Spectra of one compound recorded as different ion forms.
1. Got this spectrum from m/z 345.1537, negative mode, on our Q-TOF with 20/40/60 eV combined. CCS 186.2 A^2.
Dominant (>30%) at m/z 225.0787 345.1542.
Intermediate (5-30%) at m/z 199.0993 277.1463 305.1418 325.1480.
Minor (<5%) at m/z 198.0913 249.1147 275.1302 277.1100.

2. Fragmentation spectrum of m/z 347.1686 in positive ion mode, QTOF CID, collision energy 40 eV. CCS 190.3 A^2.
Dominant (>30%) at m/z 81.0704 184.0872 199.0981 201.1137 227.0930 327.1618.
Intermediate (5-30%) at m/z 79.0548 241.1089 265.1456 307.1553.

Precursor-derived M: 346.1610 from 345.1537 as [M-H]-; 346.1613 from 347.1686 as [M+H]+.
Formula: C18H20F2N4O
Fragments: from the [M-H]- precursor, 325.1480 C18H18FN4O-, 305.1418 C18H17N4O-, 277.1463 C17H17N4-, 225.0787 C12H9N4O-, 199.0993 C11H11N4-
Smiles: O=C(CC1CCCC1(F)F)Nc1cccc(-c2nc(C3CC3)n[nH]2)c1
